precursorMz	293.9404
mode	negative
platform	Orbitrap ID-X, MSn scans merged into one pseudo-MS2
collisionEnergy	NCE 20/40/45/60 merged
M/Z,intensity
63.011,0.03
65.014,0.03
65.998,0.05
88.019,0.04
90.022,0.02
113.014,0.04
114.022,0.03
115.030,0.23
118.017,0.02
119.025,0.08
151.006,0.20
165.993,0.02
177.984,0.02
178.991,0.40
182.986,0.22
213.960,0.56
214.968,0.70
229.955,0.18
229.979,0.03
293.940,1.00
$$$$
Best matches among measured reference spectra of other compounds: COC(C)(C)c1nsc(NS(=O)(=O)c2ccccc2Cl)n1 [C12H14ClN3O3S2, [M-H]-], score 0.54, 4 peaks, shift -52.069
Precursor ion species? [M-H]-
Q: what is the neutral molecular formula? C7H6ClN3O4S2
Major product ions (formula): 214.968 C7H4ClN2O2S-; 213.960 C7H3ClN2O2S-; 178.991 C7H3N2O2S-
Deduced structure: NS(=O)(=O)c1cc2c(cc1Cl)NC=NS2(=O)=O
Library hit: chlorothiazide
